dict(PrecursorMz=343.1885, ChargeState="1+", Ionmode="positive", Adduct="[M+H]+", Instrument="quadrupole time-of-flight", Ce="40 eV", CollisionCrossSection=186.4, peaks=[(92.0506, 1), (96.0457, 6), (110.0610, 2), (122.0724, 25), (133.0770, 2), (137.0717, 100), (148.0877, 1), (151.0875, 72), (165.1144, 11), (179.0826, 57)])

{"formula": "C17H22N6O2", "smiles": "Cc1nc(C)c(CCC(=O)N2CCN(c3ncccn3)CC2)c(=O)[nH]1", "name": "2,6-dimethyl-5-{3-oxo-3-[4-(pyrimidin-2-yl)piperazin-1-yl]propyl}-3,4-dihydropyrimidin-4-one"}
